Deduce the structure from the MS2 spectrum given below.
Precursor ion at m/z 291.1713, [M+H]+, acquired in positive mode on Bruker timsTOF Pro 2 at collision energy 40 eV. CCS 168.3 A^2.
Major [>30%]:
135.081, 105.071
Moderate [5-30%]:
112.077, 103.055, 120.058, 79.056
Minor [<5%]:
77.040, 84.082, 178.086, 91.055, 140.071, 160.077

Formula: C16H22N2O3. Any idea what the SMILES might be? CNC(=O)C1(C(=O)NCCc2ccc(OC)cc2)CCC1.
